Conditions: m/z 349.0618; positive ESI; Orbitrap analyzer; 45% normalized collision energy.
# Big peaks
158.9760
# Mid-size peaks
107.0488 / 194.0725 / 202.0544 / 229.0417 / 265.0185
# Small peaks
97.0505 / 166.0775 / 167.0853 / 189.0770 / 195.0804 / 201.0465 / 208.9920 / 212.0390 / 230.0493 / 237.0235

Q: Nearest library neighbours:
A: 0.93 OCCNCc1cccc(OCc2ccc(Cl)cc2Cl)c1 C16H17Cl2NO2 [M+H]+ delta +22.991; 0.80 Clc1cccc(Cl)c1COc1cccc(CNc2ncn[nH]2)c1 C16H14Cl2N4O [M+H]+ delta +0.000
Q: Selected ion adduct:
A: [M+H]+
Q: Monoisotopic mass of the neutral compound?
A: 348.0545
Q: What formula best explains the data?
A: C16H14Cl2N4O
Q: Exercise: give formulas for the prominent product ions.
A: 265.0185 C14H11Cl2O+; 237.0235 C13H11Cl2+; 229.0417 C14H10ClO+; 202.0544 C13H11Cl+; 201.0465 C13H10Cl+; 158.9760 C7H5Cl2+; 107.0488 C7H7O+; 97.0505 C3H5N4+
Q: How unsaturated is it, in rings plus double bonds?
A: 11
Q: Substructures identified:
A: benzene ring; aryl chloride
Q: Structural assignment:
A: Clc1ccc(COc2cccc(CNc3ncn[nH]3)c2)c(Cl)c1
